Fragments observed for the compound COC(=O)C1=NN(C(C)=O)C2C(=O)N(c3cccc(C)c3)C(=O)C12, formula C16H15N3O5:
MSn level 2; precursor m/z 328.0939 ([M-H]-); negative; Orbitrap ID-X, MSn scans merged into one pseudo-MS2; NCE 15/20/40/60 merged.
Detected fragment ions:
intense (above 30% of base peak): 230.0820 [C13H12NO3-] / 198.0557 [C12H8NO2-] / 286.0826 [C14H12N3O4-]
moderate (5-30%): 140.0228 [C5H4N2O3-] / 141.0307 [C5H5N2O3-] / 170.0611 [C11H8NO-]
